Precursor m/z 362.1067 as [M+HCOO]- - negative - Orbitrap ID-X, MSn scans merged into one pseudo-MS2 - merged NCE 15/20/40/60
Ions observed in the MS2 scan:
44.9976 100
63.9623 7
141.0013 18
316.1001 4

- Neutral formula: C17H19NO3S
- What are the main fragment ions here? 316.1001 C17H18NO3S-; 141.0013 C6H5O2S-; 63.9623 O2S-
- What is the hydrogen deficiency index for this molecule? 9
- 2D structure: O=C(CCCS(=O)(=O)c1ccccc1)NCc1ccccc1
